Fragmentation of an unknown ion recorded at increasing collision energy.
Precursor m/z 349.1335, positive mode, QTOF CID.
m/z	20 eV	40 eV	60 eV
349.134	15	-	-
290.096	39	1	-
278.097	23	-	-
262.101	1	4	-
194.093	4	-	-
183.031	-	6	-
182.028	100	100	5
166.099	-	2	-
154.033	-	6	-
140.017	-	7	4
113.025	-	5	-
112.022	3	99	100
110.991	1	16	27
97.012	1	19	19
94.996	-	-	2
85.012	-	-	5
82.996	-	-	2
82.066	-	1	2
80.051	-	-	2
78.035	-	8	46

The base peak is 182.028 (C8H8NO2S+) when the collision energy is low and 112.022 (C5H6NS+) when it is high.
{"adduct": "[M+H]+", "fragments": "290.096 C14H16N3O2S+, 278.097 C13H16N3O2S+, 182.028 C8H8NO2S+, 112.022 C5H6NS+, 110.991 C5H3OS+, 97.012 C5H5S+, 78.035 C5H4N+", "formula": "C16H20N4O3S", "smiles": "CC(=O)NCc1ccc(C(=O)N2CCC(c3nc(C)no3)CC2)s1"}
